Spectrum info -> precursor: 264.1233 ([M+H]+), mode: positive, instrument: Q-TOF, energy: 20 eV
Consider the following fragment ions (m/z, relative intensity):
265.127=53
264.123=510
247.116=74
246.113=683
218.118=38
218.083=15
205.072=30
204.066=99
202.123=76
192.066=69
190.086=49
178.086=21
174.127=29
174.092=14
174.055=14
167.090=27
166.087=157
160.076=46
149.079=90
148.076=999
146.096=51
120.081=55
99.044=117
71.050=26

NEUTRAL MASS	263.1158
PRECURSOR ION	C14H18NO4+
FRAGMENTS	246.113 C14H16NO3+; 204.066 C11H10NO3+; 202.123 C13H16NO+; 192.066 C10H10NO3+; 166.087 C9H12NO2+; 148.076 C9H10NO+; 120.081 C8H10N+; 99.044 C5H7O2+
NEUTRAL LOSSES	H2O (water) to 246.113
FORMULA	C14H17NO4
RDBE	7
GROUPS	carboxylic acid; amide; benzene ring
SMILES	Cc1c(C(=O)O)cccc1N(C)C(=O)C1CCOC1
